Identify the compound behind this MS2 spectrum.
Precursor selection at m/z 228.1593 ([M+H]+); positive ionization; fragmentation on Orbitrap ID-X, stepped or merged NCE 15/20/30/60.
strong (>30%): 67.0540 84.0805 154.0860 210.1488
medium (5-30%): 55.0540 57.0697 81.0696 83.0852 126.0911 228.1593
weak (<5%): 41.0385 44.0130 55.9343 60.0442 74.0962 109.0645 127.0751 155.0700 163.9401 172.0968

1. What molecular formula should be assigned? C12H21NO3
2. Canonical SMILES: CC(C)(C)NC(=O)CC1(C(=O)O)CCCC1
